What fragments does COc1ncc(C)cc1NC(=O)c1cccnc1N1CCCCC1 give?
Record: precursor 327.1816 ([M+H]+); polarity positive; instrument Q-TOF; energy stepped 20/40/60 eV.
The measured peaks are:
189.103		100.0 = C11H13N2O+
161.072		31.2 = C9H9N2O+
133.077		18.5 = C8H9N2+
327.182		13.5 = C18H23N4O2+
171.092		12.4 = C11H11N2+
147.056		3.9 = C8H7N2O+
135.056		3.3 = C7H7N2O+
131.061		2.8 = C8H7N2+
